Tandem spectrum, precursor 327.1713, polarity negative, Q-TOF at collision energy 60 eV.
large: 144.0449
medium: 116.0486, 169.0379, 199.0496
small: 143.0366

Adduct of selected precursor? [M-H]-. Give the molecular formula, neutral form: C19H24N2O3. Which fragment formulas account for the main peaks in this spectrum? 199.0496 C11H7N2O2-, 169.0379 C10H5N2O-, 144.0449 C9H6NO-, 116.0486 C8H6N-. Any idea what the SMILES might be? CC1(C)CCCC(O)(CNC(=O)c2c[nH]c(=O)c3ccccc23)C1.
